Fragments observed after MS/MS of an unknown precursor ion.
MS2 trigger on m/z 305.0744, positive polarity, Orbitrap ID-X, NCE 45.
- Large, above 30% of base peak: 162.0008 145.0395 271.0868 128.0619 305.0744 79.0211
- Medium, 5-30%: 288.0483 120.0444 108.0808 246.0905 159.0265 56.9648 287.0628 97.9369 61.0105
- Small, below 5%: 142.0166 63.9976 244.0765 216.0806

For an [M+H]+ ion, the uncharged species has mass 305.0744 - 1.0073 = 304.0671 Da.
Only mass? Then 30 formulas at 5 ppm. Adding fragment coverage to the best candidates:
C18H12N2OS +0.3 ppm, 97%
C10H14ClFN6S -0.7 ppm, 83%
C8H10F2N8OS +1.6 ppm, 96%
C15H13FN2O2S -3.5 ppm, 93%
Tie-break: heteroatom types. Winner C18H12N2OS (+0.3 ppm, RDBE 14); runner-up C8H10F2N8OS needs more element kinds.
Here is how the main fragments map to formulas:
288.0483 C18H10NOS+, loss of ammonia (H3N)
287.0628 C18H11N2S+, loss of water (H2O)
271.0868 C18H11N2O+, loss of hydrogen sulfide (H2S)
162.0008 C8H4NOS+, loss of C10H9N
145.0395 C8H5N2O+, loss of C10H8S
142.0166 C8H2N2O+, loss of C10H11S
128.0619 C10H8+, loss of C8H5N2OS
Rough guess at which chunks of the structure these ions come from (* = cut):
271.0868 *c1nc2ccccc2c(=O)n1-c1cccc2ccccc12
145.0395 *c1nc2ccccc2c(=O)n1*
142.0166 *c1nc2ccccc2c(=O)n1*
128.0619 *c1cccc2ccccc12
Everything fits c1cccc2cccc(-n3c(S)nc4ccccc4c3=O)c12, a C18H12N2OS molecule.
